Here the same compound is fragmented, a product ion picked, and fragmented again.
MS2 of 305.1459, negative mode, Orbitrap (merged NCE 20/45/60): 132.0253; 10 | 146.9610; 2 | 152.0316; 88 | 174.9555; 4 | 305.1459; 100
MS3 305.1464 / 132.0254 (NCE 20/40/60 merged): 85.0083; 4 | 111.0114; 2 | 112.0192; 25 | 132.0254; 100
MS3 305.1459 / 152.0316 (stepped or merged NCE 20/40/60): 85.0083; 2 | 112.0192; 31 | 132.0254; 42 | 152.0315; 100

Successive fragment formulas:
C17H19F2N2O-, minus C9H16FNO gives C8H3FN-
C17H19F2N2O-, minus C9H15NO gives C8H4F2N-
Which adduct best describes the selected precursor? [M-H]-
Which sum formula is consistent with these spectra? C17H20F2N2O
Molecular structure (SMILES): CC1(C)CCC(NC(=O)c2cc3c(F)cc(F)cc3[nH]2)CC1
